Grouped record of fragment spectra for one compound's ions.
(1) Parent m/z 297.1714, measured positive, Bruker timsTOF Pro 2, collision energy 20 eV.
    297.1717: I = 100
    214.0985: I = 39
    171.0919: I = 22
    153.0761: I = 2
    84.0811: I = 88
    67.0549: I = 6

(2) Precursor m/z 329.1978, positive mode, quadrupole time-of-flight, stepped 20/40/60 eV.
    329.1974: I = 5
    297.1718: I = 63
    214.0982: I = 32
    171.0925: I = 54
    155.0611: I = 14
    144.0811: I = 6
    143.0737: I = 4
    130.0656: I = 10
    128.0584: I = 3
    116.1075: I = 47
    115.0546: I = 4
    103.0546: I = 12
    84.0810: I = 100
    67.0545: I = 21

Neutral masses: 328.1903 from 297.1714 as [M+H-CH3OH]+, 328.1905 from 329.1978 as [M+H]+.
Question: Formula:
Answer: C18H24N4O2
Question: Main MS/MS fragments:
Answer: from the [M+H-CH3OH]+ precursor, 214.0985 C12H12N3O+; 171.0919 C11H11N2+; 84.0811 C5H10N+; 67.0549 C5H7+
Question: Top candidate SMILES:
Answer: COC1(CNC(=O)NCc2cccc(-c3cnn(C)c3)c2)CCC1
